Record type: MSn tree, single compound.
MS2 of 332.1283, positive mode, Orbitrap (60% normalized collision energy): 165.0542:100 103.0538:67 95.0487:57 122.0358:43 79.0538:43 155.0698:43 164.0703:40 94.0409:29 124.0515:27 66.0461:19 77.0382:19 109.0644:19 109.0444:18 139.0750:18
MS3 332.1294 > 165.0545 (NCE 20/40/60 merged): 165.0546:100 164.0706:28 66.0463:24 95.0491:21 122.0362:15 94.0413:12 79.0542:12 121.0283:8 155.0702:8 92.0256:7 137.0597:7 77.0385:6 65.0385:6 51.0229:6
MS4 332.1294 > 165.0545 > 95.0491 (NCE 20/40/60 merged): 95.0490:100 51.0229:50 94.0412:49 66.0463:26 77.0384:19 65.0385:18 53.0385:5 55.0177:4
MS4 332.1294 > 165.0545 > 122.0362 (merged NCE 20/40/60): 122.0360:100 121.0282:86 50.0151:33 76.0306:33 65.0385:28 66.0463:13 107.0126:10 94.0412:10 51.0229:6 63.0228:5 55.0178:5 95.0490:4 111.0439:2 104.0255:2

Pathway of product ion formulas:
C18H19FNO4+ -(C9H10FNO)-> C9H9O3+ -(C3H2O2)-> C6H7O+
C18H19FNO4+ -(C9H10FNO)-> C9H9O3+ -(C2H3O)-> C7H6O2+
{"adduct": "[M+H]+", "formula": "C18H18FNO4", "smiles": "COc1ccc(C(=O)NC2(c3ccccc3F)COC2)cc1OC"}
